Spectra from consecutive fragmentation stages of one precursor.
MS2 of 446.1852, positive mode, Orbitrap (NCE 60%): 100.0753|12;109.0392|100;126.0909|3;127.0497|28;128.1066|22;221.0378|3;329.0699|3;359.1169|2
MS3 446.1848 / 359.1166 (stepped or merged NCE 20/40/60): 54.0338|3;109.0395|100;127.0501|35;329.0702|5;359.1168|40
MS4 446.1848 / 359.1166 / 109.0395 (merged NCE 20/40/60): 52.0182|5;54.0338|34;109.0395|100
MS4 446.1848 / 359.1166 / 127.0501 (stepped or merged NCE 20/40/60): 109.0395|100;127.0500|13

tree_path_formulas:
C21H28N5O4S+, minus C4H9NO gives C17H19N4O3S+, minus C12H14N2O2S gives C5H5N2O+
- Precursor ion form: [M+H]+
- Formula: C21H27N5O4S
- Translate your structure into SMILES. n1c(N(CCCN2CCOCC2)C(=O)c2ccn(C)n2)sc2c(OC)ccc(OC)c12
